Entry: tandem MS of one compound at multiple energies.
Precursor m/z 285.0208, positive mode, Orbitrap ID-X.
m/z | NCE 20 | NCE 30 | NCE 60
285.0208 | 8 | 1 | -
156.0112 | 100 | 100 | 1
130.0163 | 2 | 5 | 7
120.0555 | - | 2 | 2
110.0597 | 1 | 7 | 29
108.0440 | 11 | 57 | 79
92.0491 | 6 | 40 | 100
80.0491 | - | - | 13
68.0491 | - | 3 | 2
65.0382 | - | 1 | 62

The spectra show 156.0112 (C6H6NO2S+) as the strongest signal at low energy, with 92.0491 (C6H6N+) taking its place at high energy.
Q: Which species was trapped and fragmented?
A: [M+H]+
Q: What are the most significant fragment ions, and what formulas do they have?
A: 156.0112 C6H6NO2S+, 92.0491 C6H6N+
Q: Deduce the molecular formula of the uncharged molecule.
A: C10H9ClN4O2S
Q: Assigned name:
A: Sulfachloropyridazine
Q: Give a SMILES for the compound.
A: Nc1ccc(S(=O)(=O)Nc2ccc(Cl)nn2)cc1
